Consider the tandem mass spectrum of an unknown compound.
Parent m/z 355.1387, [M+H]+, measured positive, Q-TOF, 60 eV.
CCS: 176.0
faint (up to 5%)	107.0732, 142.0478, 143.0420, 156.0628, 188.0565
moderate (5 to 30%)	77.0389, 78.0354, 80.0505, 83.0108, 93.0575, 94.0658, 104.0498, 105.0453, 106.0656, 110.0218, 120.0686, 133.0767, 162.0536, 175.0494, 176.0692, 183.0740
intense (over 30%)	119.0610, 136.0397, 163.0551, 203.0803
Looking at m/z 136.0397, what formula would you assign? C7H6NO2+
The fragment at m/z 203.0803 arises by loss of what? C5H7F3N2
Provide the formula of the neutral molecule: C16H17F3N4O2
Sum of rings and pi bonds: 9
Structure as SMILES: C(=O)(NC1CCCc2cn(CC(F)(F)F)nc21)c1cccnc1OC
